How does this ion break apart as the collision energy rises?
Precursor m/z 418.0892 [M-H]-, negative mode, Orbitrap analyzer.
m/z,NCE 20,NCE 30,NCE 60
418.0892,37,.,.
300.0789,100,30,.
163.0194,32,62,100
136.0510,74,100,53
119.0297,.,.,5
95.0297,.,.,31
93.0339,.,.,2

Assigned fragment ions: 300.0789 C15H11FN3O3-; 136.0510 C6H6N3O-. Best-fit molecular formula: C19H18FN3O5S. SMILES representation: Cc1nn(C2CCS(=O)(=O)C2)c(C)c1NC(=O)c1cc(=O)c2ccc(F)cc2o1.
